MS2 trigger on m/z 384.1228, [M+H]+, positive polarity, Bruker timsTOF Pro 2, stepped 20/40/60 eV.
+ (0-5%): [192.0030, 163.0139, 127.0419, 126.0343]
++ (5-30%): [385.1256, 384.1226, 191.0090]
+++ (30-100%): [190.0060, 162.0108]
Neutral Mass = 383.1149
Precursor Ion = C19H19ClN5O2+
Formula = C19H18ClN5O2
Name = 5-chloro-8-[4-(6-methoxypyrimidin-4-yl)piperazine-1-carbonyl]quinoline
Smiles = C(=O)(c1ccc(Cl)c2cccnc12)N1CCN(c2cc(OC)ncn2)CC1
